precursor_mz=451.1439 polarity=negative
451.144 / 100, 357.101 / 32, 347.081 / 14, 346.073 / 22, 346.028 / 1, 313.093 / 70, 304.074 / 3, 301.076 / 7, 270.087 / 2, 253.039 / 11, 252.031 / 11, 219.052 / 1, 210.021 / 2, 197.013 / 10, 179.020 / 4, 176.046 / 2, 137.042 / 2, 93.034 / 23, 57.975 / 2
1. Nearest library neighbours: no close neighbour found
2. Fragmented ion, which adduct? [M-H]-
3. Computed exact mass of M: 452.1518
4. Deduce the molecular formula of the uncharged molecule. C23H24N4O4S
5. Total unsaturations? 14
6. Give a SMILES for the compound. Cn1c(=O)[nH]c(=O)c2c1nc(SCCc1ccccc1)n2CC(O)COc1ccccc1
7. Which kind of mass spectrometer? Orbitrap ID-X
8. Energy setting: NCE 20%
